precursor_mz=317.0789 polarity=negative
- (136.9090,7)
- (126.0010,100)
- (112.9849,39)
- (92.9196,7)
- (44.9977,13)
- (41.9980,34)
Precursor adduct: [M-H]-
Chemical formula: C16H18N2OS2
Give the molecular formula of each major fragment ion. 41.9980 CNO-
Functional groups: amide, aniline nitrogen, benzene ring, thiophene
Identify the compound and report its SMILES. CCC(C)c1ccccc1NC(=S)NC(=O)c1cccs1
State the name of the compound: N-(2-sec-butylphenyl)-N'-(2-thienylcarbonyl)thiourea
Instrument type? Orbitrap ID-X
CE: merged NCE 20/60
